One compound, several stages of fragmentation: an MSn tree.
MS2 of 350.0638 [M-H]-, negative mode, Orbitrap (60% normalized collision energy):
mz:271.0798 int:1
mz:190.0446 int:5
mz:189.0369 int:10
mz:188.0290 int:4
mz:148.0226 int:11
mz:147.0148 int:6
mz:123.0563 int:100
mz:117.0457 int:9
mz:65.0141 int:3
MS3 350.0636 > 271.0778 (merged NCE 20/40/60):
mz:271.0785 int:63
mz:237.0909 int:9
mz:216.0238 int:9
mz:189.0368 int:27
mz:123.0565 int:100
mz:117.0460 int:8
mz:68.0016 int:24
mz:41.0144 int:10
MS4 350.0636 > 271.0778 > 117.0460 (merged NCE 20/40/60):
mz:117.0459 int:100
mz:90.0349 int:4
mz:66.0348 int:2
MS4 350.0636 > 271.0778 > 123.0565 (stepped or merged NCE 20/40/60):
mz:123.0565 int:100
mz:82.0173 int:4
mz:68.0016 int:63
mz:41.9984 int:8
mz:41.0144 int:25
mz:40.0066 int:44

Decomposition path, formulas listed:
C15H16N3O3S2- -(CH3O2S)-> C14H13N3OS-
1. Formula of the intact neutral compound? C15H17N3O3S2
2. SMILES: C=CCCC(=O)Nc1nc(-c2ccc(NS(C)(=O)=O)cc2)cs1
